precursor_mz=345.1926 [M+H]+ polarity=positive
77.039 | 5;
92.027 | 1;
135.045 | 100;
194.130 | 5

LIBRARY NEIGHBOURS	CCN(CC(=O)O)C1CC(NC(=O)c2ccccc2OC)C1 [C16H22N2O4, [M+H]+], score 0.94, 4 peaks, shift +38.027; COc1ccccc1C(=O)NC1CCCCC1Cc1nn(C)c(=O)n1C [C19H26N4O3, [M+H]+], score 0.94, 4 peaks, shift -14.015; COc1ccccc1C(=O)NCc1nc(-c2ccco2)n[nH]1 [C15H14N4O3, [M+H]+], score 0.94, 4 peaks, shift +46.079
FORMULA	C18H24N4O3
DIAGNOSTIC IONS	135.045 = methylenedioxybenzyl or methoxybenzoyl; 77.039 = phenyl
SMILES	c1ccc(C(=O)NC2CCCCC2Cc2n[nH]c(=O)n2C)c(OC)c1
INSTRUMENT	Bruker timsTOF Pro 2
COLLISION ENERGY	40 eV
CCS	184.7
